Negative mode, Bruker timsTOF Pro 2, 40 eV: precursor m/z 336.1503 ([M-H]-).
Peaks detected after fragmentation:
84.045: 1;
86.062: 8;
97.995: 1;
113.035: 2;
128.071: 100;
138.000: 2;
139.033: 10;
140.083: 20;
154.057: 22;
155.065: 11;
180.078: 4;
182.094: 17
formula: C15H23N5O2S
smiles: CC(C)(C)c1cn2nc(NCCC(=O)N3CCOCC3)sc2n1
